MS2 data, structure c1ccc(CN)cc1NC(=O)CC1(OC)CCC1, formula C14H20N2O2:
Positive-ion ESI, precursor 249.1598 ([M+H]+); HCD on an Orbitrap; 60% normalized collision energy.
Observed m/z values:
strong (>30%): 57.0333 [C3H5O+] 85.0645 [C5H9O+] 132.0442 [C8H6NO+]
medium (5-30%): 53.0384 [C4H5+] 55.0540 [C4H7+] 67.0540 [C5H7+] 79.0539 [C6H7+] 91.0540 [C7H7+] 95.0488 [C6H7O+] 104.0492 [C7H6N+] 106.0648 [C7H8N+] 130.0649 [C9H8N+] 143.0727 [C10H9N+] 156.0805 [C11H10N+] 157.0884 [C11H11N+] 158.0962 [C11H12N+]
